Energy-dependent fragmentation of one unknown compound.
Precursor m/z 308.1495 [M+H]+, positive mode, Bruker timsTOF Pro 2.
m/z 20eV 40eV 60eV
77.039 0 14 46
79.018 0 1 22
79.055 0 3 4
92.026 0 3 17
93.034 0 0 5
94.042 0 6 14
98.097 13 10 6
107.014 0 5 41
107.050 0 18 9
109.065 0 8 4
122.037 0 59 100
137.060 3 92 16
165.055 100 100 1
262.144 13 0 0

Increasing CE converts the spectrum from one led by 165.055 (C9H9O3+) to one led by 122.037 (C7H6O2+).
Write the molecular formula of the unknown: C16H21NO5. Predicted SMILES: COc1cc(OC)cc(C(=O)NC2(C(=O)O)CCCCC2)c1.
